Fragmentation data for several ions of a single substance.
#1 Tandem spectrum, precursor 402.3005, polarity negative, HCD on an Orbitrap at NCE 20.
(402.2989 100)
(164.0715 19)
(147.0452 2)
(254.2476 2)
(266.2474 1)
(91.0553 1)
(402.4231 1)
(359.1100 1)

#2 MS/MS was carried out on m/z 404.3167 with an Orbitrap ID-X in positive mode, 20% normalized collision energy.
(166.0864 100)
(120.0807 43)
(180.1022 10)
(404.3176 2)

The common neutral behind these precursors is 403.3078 from 402.3005 as [M-H]-, 403.3094 from 404.3167 as [M+H]+.
Q: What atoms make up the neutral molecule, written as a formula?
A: C25H41NO3
Q: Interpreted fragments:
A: from the [M+H]+ precursor, 180.1022 C10H14NO2+, 166.0864 C9H12NO2+, 120.0807 C8H10N+
Q: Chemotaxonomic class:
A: Amino acids, peptides, and analogues
Q: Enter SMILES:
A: CC(C)CCCCCCCCCCCCC(=O)NC(Cc1ccccc1)C(=O)O
